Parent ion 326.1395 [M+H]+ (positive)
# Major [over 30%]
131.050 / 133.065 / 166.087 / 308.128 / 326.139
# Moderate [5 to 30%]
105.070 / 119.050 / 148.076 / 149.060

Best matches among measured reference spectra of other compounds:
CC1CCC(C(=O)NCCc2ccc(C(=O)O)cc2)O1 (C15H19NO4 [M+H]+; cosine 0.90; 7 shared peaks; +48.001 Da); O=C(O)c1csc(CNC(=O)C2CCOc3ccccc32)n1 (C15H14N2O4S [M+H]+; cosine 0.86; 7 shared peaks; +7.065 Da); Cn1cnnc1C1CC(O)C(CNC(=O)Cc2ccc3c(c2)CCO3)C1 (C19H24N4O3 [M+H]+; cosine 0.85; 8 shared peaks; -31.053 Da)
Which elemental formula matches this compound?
C19H19NO4
Precursor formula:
C19H20NO4+
What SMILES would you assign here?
O=C(O)c1ccc(CCNC(=O)C2CCOc3ccccc32)cc1
Which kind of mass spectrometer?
Bruker timsTOF Pro 2
Energy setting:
20 eV
CCS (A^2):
175.1
